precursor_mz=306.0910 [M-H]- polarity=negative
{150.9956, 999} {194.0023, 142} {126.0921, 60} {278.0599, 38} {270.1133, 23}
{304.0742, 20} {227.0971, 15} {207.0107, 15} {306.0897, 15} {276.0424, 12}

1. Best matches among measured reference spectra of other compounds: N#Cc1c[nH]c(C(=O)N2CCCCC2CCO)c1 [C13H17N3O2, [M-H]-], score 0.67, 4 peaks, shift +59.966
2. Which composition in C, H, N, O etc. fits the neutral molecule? C16H18ClNO3
3. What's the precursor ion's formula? C16H17ClNO3-
4. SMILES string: O=C(NCCC1(CO)CCC1)c1ccc(Cl)c2occc12
5. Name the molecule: 7-chloro-N-{2-[1-(hydroxymethyl)cyclobutyl]ethyl}-1-benzofuran-4-carboxamide
6. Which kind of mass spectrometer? Bruker timsTOF Pro 2
7. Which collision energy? 40 eV
8. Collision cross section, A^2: 173.9
